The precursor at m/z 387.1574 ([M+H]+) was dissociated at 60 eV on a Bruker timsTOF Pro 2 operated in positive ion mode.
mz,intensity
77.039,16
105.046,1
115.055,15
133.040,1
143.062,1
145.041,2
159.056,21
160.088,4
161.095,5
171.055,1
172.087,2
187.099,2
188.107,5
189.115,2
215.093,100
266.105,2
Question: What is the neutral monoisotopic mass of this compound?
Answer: 386.1491
Question: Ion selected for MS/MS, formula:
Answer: C21H19N6O2+
Question: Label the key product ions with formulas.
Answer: 215.093 C11H11N4O+; 160.088 C9H10N3+; 77.039 C6H5+
Question: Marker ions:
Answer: 77.039 = phenyl
Question: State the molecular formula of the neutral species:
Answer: C21H18N6O2
Question: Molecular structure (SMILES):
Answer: Cc1nnc(-c2cccc(NC(=O)c3ccc(=O)n(-c4ccccc4)n3)c2)n1C
